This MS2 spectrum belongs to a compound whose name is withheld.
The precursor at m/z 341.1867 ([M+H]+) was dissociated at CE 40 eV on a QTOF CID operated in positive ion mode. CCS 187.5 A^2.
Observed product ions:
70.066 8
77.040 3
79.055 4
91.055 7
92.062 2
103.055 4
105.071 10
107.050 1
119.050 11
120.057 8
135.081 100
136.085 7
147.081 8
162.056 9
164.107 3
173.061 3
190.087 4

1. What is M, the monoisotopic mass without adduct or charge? 340.1787
2. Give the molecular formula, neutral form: C20H24N2O3
3. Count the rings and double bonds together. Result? 10
4. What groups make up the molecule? methoxy; urea; benzene ring; pyrrolidine
5. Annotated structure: COc1cc(CNC(=O)N2CCC(Oc3ccccc3)C2)ccc1C
6. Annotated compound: (3S)-N-[(3-methoxy-4-methylphenyl)methyl]-3-phenoxypyrrolidine-1-carboxamide
